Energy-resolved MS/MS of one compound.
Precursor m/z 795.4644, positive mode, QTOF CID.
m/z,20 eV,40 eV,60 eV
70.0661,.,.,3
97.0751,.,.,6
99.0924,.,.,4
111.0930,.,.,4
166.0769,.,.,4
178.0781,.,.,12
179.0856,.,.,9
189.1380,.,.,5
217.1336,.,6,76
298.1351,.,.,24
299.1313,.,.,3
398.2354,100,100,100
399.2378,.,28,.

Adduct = [2M+H]+
Formula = C22H28FN5O
Smiles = CN1CCN(Cc2ccc(C(=O)N3CCN(c4ccc(F)cn4)CC3)cc2)CC1
